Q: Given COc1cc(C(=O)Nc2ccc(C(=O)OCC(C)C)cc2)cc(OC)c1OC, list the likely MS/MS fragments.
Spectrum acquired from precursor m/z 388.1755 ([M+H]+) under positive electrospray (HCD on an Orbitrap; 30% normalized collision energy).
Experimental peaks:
MZ, Relative, Ion
154.0624, 1000, C8H10O3+
195.0652, 754, C10H11O4+
169.0859, 654, C9H13O3+
164.0343, 214, C8H6NO3+
388.1756, 70, C21H26NO6+
57.0698, 67, C4H9+
137.0596, 44, C8H9O2+
109.0647, 34, C7H9O+
